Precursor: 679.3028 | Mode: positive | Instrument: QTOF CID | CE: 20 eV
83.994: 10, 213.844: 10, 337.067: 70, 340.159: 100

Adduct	[2M+H]+
Formula	C17H22FNO5
Precursor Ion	C34H45F2N2O10+
